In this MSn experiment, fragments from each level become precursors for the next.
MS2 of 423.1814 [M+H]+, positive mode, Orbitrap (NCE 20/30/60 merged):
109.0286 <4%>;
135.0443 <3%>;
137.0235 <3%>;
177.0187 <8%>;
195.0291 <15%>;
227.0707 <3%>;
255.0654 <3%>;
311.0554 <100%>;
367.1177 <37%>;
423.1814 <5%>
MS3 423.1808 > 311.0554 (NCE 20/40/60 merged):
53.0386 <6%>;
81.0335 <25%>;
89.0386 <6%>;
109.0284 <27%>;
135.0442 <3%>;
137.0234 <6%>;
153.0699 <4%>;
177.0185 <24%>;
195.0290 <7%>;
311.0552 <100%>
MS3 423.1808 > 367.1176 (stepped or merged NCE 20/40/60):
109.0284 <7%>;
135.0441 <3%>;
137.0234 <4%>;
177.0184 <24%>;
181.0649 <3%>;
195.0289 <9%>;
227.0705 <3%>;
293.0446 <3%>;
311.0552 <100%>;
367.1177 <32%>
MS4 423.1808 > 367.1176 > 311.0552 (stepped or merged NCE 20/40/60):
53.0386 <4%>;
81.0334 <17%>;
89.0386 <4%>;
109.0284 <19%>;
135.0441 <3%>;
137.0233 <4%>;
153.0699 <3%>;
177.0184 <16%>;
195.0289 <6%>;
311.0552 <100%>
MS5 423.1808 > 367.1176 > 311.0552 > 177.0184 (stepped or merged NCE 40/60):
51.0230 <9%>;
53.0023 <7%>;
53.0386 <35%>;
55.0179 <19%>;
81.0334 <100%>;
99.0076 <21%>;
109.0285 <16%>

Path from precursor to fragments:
C25H27O6+ -(C8H16)-> C17H11O6+
C25H27O6+ -(C4H8)-> C21H19O6+ -(C4H8)-> C17H11O6+
- Which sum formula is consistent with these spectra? C25H26O6
- Compound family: Phenylpropanoids and polyketides > Isoflavonoids > Isoflavans
- Which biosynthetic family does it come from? Shikimates and Phenylpropanoids; Isoflavonoids
- Compound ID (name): 6,8-Diprenylorobol
- Structure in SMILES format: CC(C)=CCc1c(O)c(CC=C(C)C)c2occ(-c3ccc(O)c(O)c3)c(=O)c2c1O
